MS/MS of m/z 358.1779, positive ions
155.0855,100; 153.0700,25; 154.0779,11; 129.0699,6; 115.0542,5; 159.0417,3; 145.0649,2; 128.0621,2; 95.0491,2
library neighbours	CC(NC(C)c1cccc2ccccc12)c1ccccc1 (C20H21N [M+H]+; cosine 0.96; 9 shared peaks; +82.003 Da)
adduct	[M+H]+
neutral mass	357.1704
formula	C22H22F3N
fragments	155.0855 C12H11+, 154.0779 C12H10+, 153.0700 C12H9+, 129.0699 C10H9+, 115.0542 C9H7+
class	Benzenoids / Naphthalenes
groups	secondary amine, benzene ring, trifluoromethyl
smiles	CC(NCCCc1cccc(C(F)(F)F)c1)c1cccc2ccccc12
name	Cinacalcet
instrument	Orbitrap ID-X
collision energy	NCE 60
